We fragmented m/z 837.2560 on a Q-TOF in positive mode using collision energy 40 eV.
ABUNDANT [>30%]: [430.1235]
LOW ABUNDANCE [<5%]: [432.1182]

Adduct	[2M+Na]+
Formula	C19H25N3O3S2
